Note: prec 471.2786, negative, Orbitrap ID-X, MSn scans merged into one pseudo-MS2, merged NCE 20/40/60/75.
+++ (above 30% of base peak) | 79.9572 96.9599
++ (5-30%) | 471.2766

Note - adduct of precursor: [M-H]-. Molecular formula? C25H44O6S. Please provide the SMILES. CCC1C(O)C2C3CCC(C(C)CCOS(=O)(=O)O)C3(C)CCC2C2(C)CCC(O)CC12.
